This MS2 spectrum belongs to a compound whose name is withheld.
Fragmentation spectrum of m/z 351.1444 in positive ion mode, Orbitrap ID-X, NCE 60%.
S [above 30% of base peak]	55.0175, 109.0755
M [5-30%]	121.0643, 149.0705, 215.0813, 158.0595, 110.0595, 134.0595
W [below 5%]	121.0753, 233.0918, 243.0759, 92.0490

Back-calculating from [M+H]+, 351.1444 - 1.0073 yields a neutral mass of 350.1371 Da.
38 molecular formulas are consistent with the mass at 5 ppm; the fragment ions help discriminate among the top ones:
C14H19ClN8O +0.3 ppm, 100%
C11H22N6O5S -0.3 ppm, 98%
C13H19N8O2P +0.8 ppm, 99%
C19H18N4O3 -2.2 ppm, 100%
C12H18N10OS -4.1 ppm, 100%
Result: C19H18N4O3 (-2.2 ppm, RDBE 13). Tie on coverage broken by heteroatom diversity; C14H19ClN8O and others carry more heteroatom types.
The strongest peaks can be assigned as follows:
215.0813 C12H11N2O2+, loss of C7H8N2O
149.0705 C8H9N2O+, loss of C11H10N2O2
134.0595 C8H8NO+, loss of C11H11N3O2
121.0753 C7H9N2+, loss of C12H10N2O3
109.0755 C6H9N2+, loss of C13H10N2O3
Assigned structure COc1ccc(-c2cc(=O)n(CC(=O)Nc3cccc(C)n3)cn2)cc1; molecular formula C19H18N4O3.
